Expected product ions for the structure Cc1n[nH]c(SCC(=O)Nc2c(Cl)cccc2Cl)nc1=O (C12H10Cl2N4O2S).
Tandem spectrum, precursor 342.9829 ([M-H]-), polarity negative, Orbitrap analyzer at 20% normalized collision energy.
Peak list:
- High [over 30%]: 182.002 [C6H4N3O2S-]
- Mid [5 to 30%]: 269.000, 159.972 [C6H4Cl2N-]
